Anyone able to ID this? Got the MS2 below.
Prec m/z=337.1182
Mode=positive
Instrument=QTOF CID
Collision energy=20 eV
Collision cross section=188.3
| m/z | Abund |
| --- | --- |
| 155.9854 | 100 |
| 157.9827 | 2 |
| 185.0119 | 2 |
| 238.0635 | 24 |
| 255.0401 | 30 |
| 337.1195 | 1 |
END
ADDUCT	[M+H]+
FRAGMENTS	255.0401 C8H8ClN6O2+, 238.0635 C12H13ClNO2+, 155.9854 C6H3ClNO2+
FORMULA	C14H17ClN6O2
GROUPS	amide, pyridine, aryl chloride
SMILES	O=C(NCc1nnn[nH]1)c1cnc(OC2CCCCC2)c(Cl)c1
NAME	5-chloro-6-(cyclohexyloxy)-N-[(1H-1,2,3,4-tetrazol-5-yl)methyl]pyridine-3-carboxamide
